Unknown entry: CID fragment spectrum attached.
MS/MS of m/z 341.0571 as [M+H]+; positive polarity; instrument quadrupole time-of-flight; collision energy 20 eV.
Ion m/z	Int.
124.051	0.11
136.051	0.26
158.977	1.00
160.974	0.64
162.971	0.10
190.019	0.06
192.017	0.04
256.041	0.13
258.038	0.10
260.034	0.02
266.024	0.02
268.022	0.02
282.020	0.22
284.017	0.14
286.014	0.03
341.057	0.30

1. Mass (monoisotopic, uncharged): 340.0494
2. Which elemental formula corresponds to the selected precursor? C14H15Cl2N4O2+
3. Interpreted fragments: 158.977 C7H5Cl2+; 136.051 C6H6N3O+; 124.051 C5H6N3O+
4. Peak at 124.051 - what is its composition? C5H6N3O+
5. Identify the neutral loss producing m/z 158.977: C7H10N4O2
6. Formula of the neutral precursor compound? C14H14Cl2N4O2
7. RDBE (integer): 9
8. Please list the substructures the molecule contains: amide, benzene ring, pyrazole, aryl chloride
9. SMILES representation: CN(Cc1ccc(Cl)cc1Cl)C(=O)C(=O)Nc1ccn(C)n1
